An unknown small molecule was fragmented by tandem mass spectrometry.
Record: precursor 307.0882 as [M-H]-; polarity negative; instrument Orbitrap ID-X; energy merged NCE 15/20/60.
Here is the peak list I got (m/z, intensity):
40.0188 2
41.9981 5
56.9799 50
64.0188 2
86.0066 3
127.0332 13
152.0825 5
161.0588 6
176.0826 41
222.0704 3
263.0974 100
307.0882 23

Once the [M-H]- adduct is accounted for, M = 307.0882 + 1.0073 = 308.0955 Da.
Candidate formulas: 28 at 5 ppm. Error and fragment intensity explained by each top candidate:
C10H17FN4O4S +0.1 ppm, 100%
C12H21ClN2O3S -2.2 ppm, 78%
C13H16N4O3S +3.8 ppm, 100%
Fragment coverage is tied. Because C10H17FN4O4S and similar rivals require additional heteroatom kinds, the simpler C13H16N4O3S is chosen (+3.8 ppm; RDBE 8).
Interpreting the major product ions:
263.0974 C12H15N4OS-, loss of carbon dioxide (CO2)
152.0825 C7H10N3O-, loss of C6H5NO2S
127.0332 C5H7N2S-, loss of C8H8N2O3
86.0066 C3H4NS-, loss of C10H11N3O3
41.9981 CNO-, loss of C12H15N3O2S; cyanate
Substructure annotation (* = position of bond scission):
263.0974 *c1csc(CCNC(=O)c2c(C)nn(C)c2C)n1
152.0825 *NC(=O)c1c(C)nn(C)c1C
127.0332 *NCCc1nc(*)cs1
86.0066 *c1csc(*)n1
Match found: C13H16N4O3S / Cc1nn(C)c(C)c1C(=O)NCCc1nc(C(=O)O)cs1
